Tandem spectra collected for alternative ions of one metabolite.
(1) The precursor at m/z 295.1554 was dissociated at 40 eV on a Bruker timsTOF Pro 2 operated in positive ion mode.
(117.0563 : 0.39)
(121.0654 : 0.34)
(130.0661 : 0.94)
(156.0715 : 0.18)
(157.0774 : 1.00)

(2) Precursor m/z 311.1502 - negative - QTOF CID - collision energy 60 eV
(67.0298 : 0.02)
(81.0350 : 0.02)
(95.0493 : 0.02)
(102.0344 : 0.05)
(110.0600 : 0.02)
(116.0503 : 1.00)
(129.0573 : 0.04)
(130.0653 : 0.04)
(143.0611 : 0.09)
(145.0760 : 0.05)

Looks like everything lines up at 312.1587 from 295.1554 as [M+H-H2O]+; 312.1575 from 311.1502 as [M-H]- neutral.
Formula: C17H20N4O2
Fragments: from the [M+H-H2O]+ precursor, 157.0774 C10H9N2+, 130.0661 C9H8N+, 117.0563 C8H7N+
Smiles: O=C1CCCCC(C(=O)NCc2ccccc2-n2cccn2)N1
